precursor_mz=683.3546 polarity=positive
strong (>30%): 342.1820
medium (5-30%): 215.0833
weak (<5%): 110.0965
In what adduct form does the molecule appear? [2M+H]+. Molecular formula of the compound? C19H23N3O3. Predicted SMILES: CCN1CCC2OCCN(C(=O)c3ocnc3-c3ccccc3)C2C1. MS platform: Bruker timsTOF Pro 2. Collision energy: 20/40/60 eV combined. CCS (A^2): 249.0.
